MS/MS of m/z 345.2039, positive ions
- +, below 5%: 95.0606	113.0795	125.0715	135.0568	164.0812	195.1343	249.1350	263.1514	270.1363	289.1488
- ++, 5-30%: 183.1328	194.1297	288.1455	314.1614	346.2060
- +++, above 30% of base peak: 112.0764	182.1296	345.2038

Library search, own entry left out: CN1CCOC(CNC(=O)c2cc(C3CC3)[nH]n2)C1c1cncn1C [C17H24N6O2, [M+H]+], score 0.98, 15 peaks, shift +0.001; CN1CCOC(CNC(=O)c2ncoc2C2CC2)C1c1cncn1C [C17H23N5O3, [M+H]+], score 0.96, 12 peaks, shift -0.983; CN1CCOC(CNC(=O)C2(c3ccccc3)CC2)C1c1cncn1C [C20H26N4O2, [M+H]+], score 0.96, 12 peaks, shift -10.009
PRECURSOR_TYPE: [M+H]+
Which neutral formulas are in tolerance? C19H27F3O2 (+0.9 ppm), C17H24N6O2 (+1.6 ppm), C16H31F3O2S (-8.9 ppm); 38 CHNOPSFCl formulas within 10 ppm
State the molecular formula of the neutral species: C17H24N6O2
Fragment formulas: 314.1614 C16H20N5O2+, 288.1455 C14H18N5O2+, 263.1514 C13H19N4O2+, 249.1350 C12H17N4O2+, 194.1297 C10H16N3O+, 182.1296 C9H16N3O+, 125.0715 C6H9N2O+, 112.0764 C6H10NO+
Predicted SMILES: CN1CCOC(CNC(=O)c2n[nH]c3c2CCC3)C1c1cncn1C
Instrument: Bruker timsTOF Pro 2
CE: 20 eV
Collision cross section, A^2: 182.0
